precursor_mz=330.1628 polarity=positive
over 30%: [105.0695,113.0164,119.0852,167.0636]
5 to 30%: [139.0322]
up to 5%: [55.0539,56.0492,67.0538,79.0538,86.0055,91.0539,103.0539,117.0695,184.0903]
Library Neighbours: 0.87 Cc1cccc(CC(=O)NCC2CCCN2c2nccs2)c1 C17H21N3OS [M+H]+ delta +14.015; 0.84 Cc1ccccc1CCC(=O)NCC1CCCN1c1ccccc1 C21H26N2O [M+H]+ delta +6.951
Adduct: [M+H]+
Candidate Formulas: C16H25FNO3P (-0.3 ppm), C13H23F4N3S (+2.0 ppm), C18H23N3OS (-2.0 ppm), C12H22F3N3O4 (-2.2 ppm), C10H25ClFN7S (-2.9 ppm); 20 CHNOPSFCl formulas within 5 ppm
Formula: C18H23N3OS
Fragments: 167.0636 C8H11N2S+; 139.0322 C6H7N2S+; 119.0852 C9H11+; 113.0164 C4H5N2S+; 105.0695 C8H9+
Diagnostic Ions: 91.0539 = benzyl/tropylium
Groups: amide, benzene ring, piperidine, thiazole
Smiles: c1(CCC(=O)NC2CCN(c3nccs3)CC2)ccccc1C
Instrument: Orbitrap ID-X
Collision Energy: NCE 60%
